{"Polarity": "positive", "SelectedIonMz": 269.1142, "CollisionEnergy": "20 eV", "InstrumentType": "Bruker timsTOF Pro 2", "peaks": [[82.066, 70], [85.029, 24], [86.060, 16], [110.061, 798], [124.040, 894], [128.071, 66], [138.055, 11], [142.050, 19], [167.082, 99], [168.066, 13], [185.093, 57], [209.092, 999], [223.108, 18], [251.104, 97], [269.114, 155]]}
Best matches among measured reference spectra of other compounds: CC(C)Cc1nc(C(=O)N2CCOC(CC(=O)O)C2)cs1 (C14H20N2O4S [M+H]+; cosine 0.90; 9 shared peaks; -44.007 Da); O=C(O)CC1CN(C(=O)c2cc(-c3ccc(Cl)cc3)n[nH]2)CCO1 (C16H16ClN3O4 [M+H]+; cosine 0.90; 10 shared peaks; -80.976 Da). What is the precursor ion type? [M+H]+. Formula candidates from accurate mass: C13H12N6O (-1.3 ppm), C15H15F3O (-2.1 ppm), C12H16N2O5 (+3.7 ppm), C10H13FN6O2 (-5.5 ppm), C13H17FN2OS (+8.8 ppm); 23 CHNOPSFCl formulas within 10 ppm. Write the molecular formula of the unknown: C12H16N2O5. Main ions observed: 251.104 C12H15N2O4+; 209.092 C10H13N2O3+; 185.093 C8H13N2O3+; 167.082 C8H11N2O2+; 128.071 C6H10NO2+; 124.040 C6H6NO2+; 110.061 C6H8NO+; 82.066 C5H8N+. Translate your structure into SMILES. CCc1ocnc1C(=O)N1CCOC(CC(=O)O)C1.
